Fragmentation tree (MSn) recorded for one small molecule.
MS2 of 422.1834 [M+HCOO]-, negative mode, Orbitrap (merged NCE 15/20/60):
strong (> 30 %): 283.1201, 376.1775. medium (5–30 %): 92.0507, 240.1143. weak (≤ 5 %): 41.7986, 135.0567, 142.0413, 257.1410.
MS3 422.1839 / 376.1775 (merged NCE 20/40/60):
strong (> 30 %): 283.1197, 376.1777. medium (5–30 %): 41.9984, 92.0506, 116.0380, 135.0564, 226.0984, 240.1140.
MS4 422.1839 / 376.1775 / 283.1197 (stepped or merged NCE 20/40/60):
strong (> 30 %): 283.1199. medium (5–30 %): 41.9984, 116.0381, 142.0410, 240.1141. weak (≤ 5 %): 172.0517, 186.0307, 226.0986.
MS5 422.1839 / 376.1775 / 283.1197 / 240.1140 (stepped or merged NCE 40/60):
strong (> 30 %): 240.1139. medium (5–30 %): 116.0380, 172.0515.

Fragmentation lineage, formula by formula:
C22H24N5O4-, minus CH2O2 gives C21H22N5O2-
Formula	C21H23N5O2
Smiles	O=C(c1ccc2nc[nH]c2c1)N1CCC(Cn2nc3c(cc2=O)CCC3)CC1
